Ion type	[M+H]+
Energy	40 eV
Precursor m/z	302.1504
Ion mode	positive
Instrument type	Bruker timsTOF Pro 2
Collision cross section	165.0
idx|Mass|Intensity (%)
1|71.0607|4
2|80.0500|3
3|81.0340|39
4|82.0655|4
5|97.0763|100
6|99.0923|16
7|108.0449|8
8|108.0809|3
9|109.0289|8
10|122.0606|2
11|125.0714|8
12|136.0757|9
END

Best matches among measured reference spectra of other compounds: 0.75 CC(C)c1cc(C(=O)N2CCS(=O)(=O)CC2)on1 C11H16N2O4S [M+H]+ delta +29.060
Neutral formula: C16H19N3O3
Can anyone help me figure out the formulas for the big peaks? 136.0757 C8H10NO+, 109.0289 C6H5O2+, 99.0923 C5H11N2+, 97.0763 C5H9N2+, 81.0340 C5H5O+
SMILES: C(c1ccc(C(=O)N2CCNC(C)C2)o1)n1ccccc1=O
What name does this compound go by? 1-{[5-(3-methylpiperazine-1-carbonyl)furan-2-yl]methyl}-1,2-dihydropyridin-2-one
